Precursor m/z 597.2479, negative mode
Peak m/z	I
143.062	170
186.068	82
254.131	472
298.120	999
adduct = [2M-H]-
formula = C16H17N3O3
smiles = O=C(O)C1CCCN(C(=O)c2cncn2-c2ccccc2)C1
instrument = Bruker timsTOF Pro 2
collision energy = stepped 20/40/60 eV
ccs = 233.5
